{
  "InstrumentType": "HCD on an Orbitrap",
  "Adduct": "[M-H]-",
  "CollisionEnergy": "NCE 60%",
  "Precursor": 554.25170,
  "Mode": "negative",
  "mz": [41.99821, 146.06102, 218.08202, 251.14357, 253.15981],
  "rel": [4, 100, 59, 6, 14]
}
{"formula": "C32H36F3NO4", "fragments": "253.15981 C18H21O-, 218.08202 C12H12NO3-, 146.06102 C9H8NO-", "rdbe": "14", "name": "Adomeglivant", "smiles": "Cc1cc(OC(CCC(F)(F)F)c2ccc(C(=O)NCCC(=O)O)cc2)cc(C)c1-c1ccc(C(C)(C)C)cc1"}
